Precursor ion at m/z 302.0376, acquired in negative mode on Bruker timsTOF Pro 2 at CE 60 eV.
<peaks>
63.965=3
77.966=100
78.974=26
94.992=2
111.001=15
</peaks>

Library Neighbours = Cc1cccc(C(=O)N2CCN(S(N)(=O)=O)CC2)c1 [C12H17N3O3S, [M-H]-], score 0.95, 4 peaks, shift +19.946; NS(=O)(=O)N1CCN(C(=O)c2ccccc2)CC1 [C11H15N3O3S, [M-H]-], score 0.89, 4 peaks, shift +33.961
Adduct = [M-H]-
Neutral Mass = 303.0444
Formula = C11H14ClN3O3S
Fragments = 111.001 C6H4Cl-; 78.974 HNO2S-; 77.966 NO2S-
Smiles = NS(=O)(=O)N1CCN(C(=O)c2ccc(Cl)cc2)CC1
